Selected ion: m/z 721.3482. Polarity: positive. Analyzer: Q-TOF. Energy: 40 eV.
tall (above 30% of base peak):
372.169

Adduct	[2M+Na]+
Formula	C21H23N3O2
Precursor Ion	C42H46N6NaO4+
Fragments	372.169 C21H23N3NaO2+
